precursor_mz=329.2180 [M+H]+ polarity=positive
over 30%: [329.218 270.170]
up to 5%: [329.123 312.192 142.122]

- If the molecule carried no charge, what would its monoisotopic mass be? 328.2111
- Based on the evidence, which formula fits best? C15H28N4O4
- Chemical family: Amino acids, peptides, and analogues
- Groups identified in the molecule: carboxylic acid, amide, alcohol, guanidine
- Proposed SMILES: CCC(CC)C(NC(C)=O)C1C(N=C(N)N)CC(C(=O)O)C1O
- Proposed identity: Peramivir
- Instrument: Orbitrap ID-X
- Which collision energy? NCE 20%
